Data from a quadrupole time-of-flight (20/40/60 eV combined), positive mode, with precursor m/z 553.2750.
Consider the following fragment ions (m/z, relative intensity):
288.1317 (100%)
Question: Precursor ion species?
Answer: [2M+Na]+
Question: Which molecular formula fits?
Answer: C13H19N3O3
Question: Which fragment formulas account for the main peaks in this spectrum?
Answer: 288.1317 C13H19N3NaO3+
